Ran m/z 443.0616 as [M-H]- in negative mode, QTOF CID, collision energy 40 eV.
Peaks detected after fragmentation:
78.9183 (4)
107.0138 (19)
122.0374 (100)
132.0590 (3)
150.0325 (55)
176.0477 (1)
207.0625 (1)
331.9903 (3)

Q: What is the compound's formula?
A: C21H21BrN2O4
Q: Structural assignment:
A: C=CCOc1ccc(C(=O)N2CCNC(=O)C2c2ccc(Br)cc2)cc1OC
